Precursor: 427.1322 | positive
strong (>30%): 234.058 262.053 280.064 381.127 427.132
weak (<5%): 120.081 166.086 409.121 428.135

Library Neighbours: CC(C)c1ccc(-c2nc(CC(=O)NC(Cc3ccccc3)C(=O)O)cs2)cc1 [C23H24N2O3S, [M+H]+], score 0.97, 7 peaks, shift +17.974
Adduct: [M+H]+
Candidate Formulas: C22H22N2O5S (0.0 ppm), C15H25ClF2N6S2 (+2.5 ppm), C16H25Cl2F5N2O (-3.5 ppm), C24H24Cl2N2O (-3.9 ppm), C27H19FO4 (-4.3 ppm); 123 CHNOPSFCl formulas within 5 ppm
Formula: C22H22N2O5S
Precursor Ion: C22H23N2O5S+
Fragments: 381.127 C21H21N2O3S+, 262.053 C13H12NO3S+, 234.058 C12H12NO2S+
Smiles: COc1cccc(-c2nc(CC(=O)NC(Cc3ccccc3)C(=O)O)cs2)c1OC
Instrument: Orbitrap ID-X
Collision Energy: NCE 20
